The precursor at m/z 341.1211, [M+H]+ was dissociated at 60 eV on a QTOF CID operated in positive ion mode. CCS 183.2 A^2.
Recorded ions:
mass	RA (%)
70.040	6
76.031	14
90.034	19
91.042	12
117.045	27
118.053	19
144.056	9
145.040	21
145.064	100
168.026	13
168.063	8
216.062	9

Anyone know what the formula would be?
C18H14F2N4O
Compound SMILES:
O=C(c1cccc(-n2cncn2)c1)N1CCCc2cc(F)c(F)cc21
